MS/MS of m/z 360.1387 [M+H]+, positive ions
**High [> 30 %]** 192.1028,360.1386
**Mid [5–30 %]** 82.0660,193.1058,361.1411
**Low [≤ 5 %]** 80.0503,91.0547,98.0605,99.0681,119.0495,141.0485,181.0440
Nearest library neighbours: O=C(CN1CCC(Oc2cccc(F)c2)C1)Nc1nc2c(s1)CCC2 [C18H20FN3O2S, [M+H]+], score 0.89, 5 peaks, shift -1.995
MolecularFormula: C18H21N3O3S
Label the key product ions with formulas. 192.1028 C11H14NO2+, 98.0605 C5H8NO+, 82.0660 C5H8N+
Groups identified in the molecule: amide; alcohol; tertiary amine; benzene ring; pyrrolidine; thiazole
Deduced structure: O=C(CN1CC(O)C(Oc2ccccc2)C1)Nc1nc2c(s1)CCC2
So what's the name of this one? rac-N-{4H,5H,6H-cyclopenta[d][1,3]thiazol-2-yl}-2-[(3R,4R)-3-hydroxy-4-phenoxypyrrolidin-1-yl]acetamide
Which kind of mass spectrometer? Bruker timsTOF Pro 2
Which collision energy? stepped 20/40/60 eV
Collision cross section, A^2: 192.1
